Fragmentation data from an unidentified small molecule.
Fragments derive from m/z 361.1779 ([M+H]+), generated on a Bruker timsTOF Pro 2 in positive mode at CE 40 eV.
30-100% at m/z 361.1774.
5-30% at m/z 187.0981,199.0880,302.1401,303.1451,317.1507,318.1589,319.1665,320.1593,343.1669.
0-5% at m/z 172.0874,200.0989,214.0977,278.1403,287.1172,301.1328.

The [M+H]+ assignment implies a neutral mass of 361.1779 - 1.0073 = 360.1706 Da.
Candidates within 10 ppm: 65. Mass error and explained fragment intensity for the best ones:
C17H21FN6O2 -1.1 ppm, 83%
C20H20N6O +2.1 ppm, 90%
C18H25N4O2P -2.5 ppm, 83%
C16H25FN2O6 +2.7 ppm, 83%
C14H27F3N2O3S +3.3 ppm, 89%
Equal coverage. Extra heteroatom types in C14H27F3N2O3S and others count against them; C20H20N6O stands (+2.1 ppm, RDBE 14).
Peak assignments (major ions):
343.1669 C20H19N6+, loss of water (H2O)
319.1665 C18H19N6+, loss of ketene (C2H2O)
317.1507 C18H17N6+, loss of C2H4O
302.1401 C18H16N5+, loss of C2H5NO
Cleaved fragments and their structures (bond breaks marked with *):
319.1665 *Nc1ccc(Nc2cc(C)nc3c4c(C)cc(C)nc4nn23)cc1
317.1507 *Nc1ccc(Nc2cc(C)nc3c4c(C)cc(C)nc4nn23)cc1
302.1401 *c1ccc(Nc2cc(C)nc3c4c(C)cc(C)nc4nn23)cc1
The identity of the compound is CC(=O)Nc1ccc(Nc2cc(C)nc3c4c(C)cc(C)nc4nn23)cc1, formula C20H20N6O.
